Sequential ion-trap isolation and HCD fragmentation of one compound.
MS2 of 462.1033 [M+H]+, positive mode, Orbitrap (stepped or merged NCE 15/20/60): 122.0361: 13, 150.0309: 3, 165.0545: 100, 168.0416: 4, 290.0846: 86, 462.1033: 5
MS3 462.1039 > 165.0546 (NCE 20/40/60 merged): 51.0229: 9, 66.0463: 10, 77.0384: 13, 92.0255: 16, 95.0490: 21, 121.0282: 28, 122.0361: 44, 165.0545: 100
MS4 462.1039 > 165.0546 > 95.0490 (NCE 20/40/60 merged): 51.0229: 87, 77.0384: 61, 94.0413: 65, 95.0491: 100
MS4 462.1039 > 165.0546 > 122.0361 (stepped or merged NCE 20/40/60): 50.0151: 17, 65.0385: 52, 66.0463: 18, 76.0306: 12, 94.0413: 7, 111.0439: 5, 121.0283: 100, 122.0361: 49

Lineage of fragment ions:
C22H24NO6S2+ -(C13H15NO3S2)-> C9H9O3+ -(C3H2O2)-> C6H7O+
C22H24NO6S2+ -(C13H15NO3S2)-> C9H9O3+ -(C2H3O)-> C7H6O2+
Which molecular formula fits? C22H23NO6S2
Please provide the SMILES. COc1ccc(S(=O)(=O)C(CNC(=O)c2cccc(OC)c2OC)c2cccs2)cc1
